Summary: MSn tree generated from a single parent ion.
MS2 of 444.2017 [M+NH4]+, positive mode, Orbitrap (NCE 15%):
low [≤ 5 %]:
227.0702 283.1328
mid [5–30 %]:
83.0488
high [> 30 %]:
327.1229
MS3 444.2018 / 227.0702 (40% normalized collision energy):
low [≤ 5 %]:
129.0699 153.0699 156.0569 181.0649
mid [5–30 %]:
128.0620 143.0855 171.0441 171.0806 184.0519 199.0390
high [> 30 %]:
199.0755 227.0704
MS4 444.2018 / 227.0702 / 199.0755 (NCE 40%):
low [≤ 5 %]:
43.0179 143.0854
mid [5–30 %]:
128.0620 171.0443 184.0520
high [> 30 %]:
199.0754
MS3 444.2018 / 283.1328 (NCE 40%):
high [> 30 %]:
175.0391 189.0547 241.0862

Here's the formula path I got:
C24H30NO7+, minus C10H19NO4 gives C14H11O3+, minus CO gives C13H11O2+
C24H30NO7+, minus C6H11NO4 gives C18H19O3+
formula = C24H26O7
class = Pyranocoumarins
name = [8,8-dimethyl-9-(3-methylbut-2-enoyloxy)-2-oxo-9,10-dihydropyrano[2,3-f]chromen-10-yl] 3-methylbut-2-enoate
smiles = CC(C)=CC(=O)OC1c2c(ccc3ccc(=O)oc23)OC(C)(C)C1OC(=O)C=C(C)C
